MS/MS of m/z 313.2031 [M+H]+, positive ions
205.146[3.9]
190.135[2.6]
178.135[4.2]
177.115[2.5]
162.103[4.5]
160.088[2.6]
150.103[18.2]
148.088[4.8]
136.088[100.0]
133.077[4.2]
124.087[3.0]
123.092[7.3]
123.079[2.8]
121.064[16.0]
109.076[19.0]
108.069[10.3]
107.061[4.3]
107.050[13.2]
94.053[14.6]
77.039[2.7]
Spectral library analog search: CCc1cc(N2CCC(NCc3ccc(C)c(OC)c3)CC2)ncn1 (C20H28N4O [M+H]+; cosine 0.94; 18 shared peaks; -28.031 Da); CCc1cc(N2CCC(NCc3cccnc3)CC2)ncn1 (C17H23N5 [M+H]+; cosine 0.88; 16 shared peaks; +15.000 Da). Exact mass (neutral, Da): 312.1950. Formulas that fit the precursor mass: C18H24N4O (+2.6 ppm), C16H29N2O2P (-2.7 ppm), C13H30FN2O3P (-6.4 ppm), C14H30ClFN2O2 (-6.9 ppm); 19 CHNOPSFCl formulas within 10 ppm. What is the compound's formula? C18H24N4O. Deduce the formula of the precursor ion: C18H25N4O+. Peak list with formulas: 150.103 C8H12N3+; 148.088 C8H10N3+; 136.088 C7H10N3+; 121.064 C8H9O+; 109.076 C6H9N2+; 108.069 C6H8N2+; 107.050 C7H7O+; 94.053 C5H6N2+. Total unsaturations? 9. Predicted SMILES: CCc1cc(N2CCC(NCc3cccc(O)c3)CC2)ncn1. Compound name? 3-({[1-(6-ethylpyrimidin-4-yl)piperidin-4-yl]amino}methyl)phenol. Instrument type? Bruker timsTOF Pro 2. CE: 60 eV. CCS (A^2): 179.7.
